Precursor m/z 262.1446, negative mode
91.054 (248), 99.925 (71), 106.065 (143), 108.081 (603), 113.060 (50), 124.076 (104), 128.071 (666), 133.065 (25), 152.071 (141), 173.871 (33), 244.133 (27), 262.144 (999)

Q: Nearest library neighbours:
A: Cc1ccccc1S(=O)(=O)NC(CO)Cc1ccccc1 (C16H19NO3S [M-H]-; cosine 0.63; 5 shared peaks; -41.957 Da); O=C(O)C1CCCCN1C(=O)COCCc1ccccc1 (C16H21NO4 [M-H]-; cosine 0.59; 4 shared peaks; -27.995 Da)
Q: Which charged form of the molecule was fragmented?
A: [M-H]-
Q: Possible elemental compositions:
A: C13H23F2NS (-0.2 ppm), C15H21NO3 (-1.0 ppm), C10H22ClN5O (+2.2 ppm), C9H22N5O2P (+2.9 ppm), C8H18FN7O2 (+4.8 ppm); 6 CHNOPSFCl formulas within 5 ppm
Q: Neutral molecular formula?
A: C15H21NO3
Q: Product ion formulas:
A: 152.071 C8H10NO2-; 128.071 C6H10NO2-; 108.081 C7H10N-; 106.065 C7H8N-; 91.054 C7H7-
Q: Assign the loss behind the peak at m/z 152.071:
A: C7H10O
Q: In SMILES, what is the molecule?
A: O=C(O)C1(NC(CO)Cc2ccccc2)CCCC1
Q: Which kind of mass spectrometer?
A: Orbitrap ID-X
Q: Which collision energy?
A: NCE 20/30/60 merged
